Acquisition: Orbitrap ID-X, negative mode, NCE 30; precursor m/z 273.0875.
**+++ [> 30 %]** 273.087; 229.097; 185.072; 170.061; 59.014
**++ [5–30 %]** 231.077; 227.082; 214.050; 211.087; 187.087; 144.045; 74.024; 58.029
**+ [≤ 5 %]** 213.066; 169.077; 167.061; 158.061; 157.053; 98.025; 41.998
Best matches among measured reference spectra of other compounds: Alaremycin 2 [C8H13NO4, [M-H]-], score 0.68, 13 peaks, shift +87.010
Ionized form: [M-H]-
Monoisotopic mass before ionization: 274.0954
Which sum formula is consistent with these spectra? C14H14N2O4
What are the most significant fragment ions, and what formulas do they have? 231.077 C12H11N2O3-; 229.097 C13H13N2O2-; 211.087 C13H11N2O-; 185.072 C11H9N2O-; 170.061 C11H8NO-; 144.045 C9H6NO-; 59.014 C2H3O2-; 58.029 C2H4NO-
From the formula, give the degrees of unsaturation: 9
Best-matching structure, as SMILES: CC(=O)NC(Cc1c[nH]c2ccccc(=O)c12)C(=O)O
